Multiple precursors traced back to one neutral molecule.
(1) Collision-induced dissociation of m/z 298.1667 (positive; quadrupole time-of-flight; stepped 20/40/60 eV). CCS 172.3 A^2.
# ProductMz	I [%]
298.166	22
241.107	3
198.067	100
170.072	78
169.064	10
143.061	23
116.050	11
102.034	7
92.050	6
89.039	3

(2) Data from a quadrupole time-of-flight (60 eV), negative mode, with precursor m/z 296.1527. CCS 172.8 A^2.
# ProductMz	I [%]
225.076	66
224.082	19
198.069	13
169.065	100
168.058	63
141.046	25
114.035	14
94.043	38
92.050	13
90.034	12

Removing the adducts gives 297.1594 from 298.1667 as [M+H]+, 297.1600 from 296.1527 as [M-H]-.
Formula: C16H19N5O
Fragments: from the [M-H]- precursor, 224.082 C13H10N3O-, 169.065 C12H9O-, 168.058 C10H6N3-, 141.046 C9H5N2-, 94.043 C4H4N3-
Smiles: CC1CNCCN1C(=O)c1cccc(Nc2cnccn2)c1
